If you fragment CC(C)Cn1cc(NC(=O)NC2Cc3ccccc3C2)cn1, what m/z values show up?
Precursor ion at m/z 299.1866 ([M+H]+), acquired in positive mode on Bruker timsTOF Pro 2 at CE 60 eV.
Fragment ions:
Tall [30-100%]: [110.0354 [C4H4N3O+] / 115.0548 [C9H7+] / 117.0708 [C9H9+]]
Medium [5-30%]: [91.0547 [C7H7+] / 82.0408 [C3H4N3+]]
Short [0-5%]: [84.0559 [C3H6N3+]]
